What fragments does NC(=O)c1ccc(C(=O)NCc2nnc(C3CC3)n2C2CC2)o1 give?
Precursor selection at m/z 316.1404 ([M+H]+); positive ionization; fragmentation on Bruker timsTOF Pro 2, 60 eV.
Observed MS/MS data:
BIG PEAKS | 95.013 [C5H3O2+],138.019 [C6H4NO3+]
MID-SIZE PEAKS | 77.039,78.034 [C5H4N+],79.055,93.045 [C5H5N2+],119.061 [C7H7N2+],122.072 [C6H8N3+],135.045,146.073 [C8H8N3+],160.088 [C9H10N3+]
SMALL PEAKS | 68.050 [C4H6N+],94.065,110.072 [C5H8N3+],121.064,121.076,124.088 [C6H10N3+],134.073 [C7H8N3+],147.080,201.078 [C10H9N4O+]
